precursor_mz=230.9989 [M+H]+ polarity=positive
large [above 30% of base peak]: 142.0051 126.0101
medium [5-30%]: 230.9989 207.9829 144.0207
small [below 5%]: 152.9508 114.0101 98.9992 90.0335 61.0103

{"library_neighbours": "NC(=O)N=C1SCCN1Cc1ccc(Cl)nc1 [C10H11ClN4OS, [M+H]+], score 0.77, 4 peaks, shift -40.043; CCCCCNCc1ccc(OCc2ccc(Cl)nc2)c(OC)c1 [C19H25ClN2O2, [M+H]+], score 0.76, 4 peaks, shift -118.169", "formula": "C8H7ClN2O2S", "fragments": "126.0101 C6H5ClN+", "class": "Organoheterocyclic compounds > Thiadiazines > Benzothiadiazines", "smiles": "c12ccc(Cl)cc1S(=O)(=O)N=C(C)N2", "name": "diazoxide", "instrument": "Orbitrap ID-X", "collision_energy": "30% (normalized)"}
